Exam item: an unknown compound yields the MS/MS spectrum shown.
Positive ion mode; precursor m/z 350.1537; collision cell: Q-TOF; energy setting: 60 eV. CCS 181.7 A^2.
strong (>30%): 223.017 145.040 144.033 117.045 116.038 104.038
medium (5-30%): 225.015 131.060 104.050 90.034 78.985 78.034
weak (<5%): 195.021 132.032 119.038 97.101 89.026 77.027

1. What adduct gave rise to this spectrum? [M+H]+
2. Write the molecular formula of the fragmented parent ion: C17H24N3O3S+
3. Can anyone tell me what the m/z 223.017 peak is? C9H7N2O3S+
4. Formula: C17H23N3O3S
5. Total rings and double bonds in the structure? 8
6. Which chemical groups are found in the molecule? amide; pyridine; imidazole
7. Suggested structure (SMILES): CC1CCCCC1N(C)C(=O)c1nc(S(C)(=O)=O)n2ccccc12
